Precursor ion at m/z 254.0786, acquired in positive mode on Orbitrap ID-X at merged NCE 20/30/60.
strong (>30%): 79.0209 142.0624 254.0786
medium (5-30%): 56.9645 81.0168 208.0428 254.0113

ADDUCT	[M+Na]+
FORMULA	C13H13NO3
FRAGMENTS	142.0624 C8H9NNa+
SMILES	O=C(O)C1(C(=O)N2Cc3ccccc3C2)CC1
